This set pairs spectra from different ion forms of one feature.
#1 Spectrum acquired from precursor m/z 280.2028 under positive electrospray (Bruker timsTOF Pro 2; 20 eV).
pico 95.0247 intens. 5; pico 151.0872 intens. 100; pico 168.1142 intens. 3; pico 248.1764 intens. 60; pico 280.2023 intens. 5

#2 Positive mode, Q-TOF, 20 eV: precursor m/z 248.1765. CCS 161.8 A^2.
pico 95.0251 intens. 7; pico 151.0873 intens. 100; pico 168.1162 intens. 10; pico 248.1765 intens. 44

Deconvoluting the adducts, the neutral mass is 279.1955 from 280.2028 as [M+H]+, 279.1954 from 248.1765 as [M+H-CH3OH]+.
FORMULA: C15H25N3O2
FRAGMENTS: from the [M+H-CH3OH]+ precursor, 151.0873 C8H11N2O+; 95.0251 C4H3N2O+
SMILES: n1(CC(C)C)cc(C(=O)NC(C)C2(OC)CCC2)cn1
